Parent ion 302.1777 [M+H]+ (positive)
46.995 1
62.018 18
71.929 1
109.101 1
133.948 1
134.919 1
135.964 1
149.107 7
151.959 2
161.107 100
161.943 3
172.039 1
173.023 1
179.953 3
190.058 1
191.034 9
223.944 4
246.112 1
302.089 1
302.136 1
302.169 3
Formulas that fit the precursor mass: C16H20FN5 (+0.5 ppm), C12H25F2NO5 (+1.1 ppm), C13H21F2N5O (-3.3 ppm), C15H24FNO4 (+4.9 ppm); 6 CHNOPSFCl formulas within 5 ppm. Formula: C16H20FN5. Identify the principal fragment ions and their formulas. 161.107 C10H13N2+; 149.107 C9H13N2+. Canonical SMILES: CCc1ncnc(NCc2cccnc2N2CCCC2)c1F. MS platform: Orbitrap ID-X. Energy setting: NCE 30.
